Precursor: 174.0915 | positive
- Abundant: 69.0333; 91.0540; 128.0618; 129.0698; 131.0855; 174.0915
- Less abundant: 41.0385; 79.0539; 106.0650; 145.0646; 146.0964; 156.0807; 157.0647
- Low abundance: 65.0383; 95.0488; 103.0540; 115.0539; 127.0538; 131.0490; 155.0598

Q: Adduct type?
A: [M+H-H2O]+
Q: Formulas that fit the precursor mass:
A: C11H13NO2 (+0.8 ppm)
Q: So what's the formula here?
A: C11H13NO2
Q: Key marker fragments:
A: 91.0540 = benzyl/tropylium
Q: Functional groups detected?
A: carboxylic acid, secondary amine, benzene ring, pyrrolidine
Q: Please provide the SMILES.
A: O=C(O)C1CCNC1c1ccccc1
Q: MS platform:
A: Orbitrap ID-X
Q: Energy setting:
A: stepped or merged NCE 20/30/60
